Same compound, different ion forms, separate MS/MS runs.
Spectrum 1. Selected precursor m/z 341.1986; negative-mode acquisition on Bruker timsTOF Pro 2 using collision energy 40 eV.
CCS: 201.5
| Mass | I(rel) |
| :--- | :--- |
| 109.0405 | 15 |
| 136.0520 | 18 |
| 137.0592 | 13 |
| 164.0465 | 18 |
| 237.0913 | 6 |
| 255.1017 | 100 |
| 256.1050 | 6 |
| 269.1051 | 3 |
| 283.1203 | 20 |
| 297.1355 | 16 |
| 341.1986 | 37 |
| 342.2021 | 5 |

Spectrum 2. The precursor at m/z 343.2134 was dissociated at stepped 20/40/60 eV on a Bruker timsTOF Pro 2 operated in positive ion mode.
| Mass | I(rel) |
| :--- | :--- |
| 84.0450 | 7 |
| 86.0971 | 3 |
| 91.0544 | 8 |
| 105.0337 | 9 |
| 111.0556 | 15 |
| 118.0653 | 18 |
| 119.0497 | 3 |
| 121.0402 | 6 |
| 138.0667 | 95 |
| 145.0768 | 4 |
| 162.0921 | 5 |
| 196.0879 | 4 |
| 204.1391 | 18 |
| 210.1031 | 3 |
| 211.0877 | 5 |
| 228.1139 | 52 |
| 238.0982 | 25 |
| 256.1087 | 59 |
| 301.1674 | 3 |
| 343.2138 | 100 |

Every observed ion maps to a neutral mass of 342.2059 from 341.1986 as [M-H]-, 342.2061 from 343.2134 as [M+H]+.
{"formula": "C19H26N4O2", "fragments": "from the [M-H]- precursor, 297.1355 C16H17N4O2-, 283.1203 C15H15N4O2-, 255.1017 C14H13N3O2-, 164.0465 C7H6N3O2-, 136.0520 C6H6N3O-", "smiles": "CCN(Cc1ccc(C(=O)NCc2nc(C)cc(=O)[nH]2)cc1)C(C)C"}
